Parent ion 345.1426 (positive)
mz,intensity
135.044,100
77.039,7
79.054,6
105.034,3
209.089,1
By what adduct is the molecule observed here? [M+H]+
What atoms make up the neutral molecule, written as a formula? C16H19F3N2O3
Assign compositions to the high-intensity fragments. 135.044 C8H7O2+; 79.054 C6H7+; 77.039 C6H5+
Structure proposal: CCN(Cc1cccc2c1OCO2)C1CCN(CC(F)(F)F)C1=O
Which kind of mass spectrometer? Bruker timsTOF Pro 2
Energy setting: 40 eV
CCS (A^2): 172.2
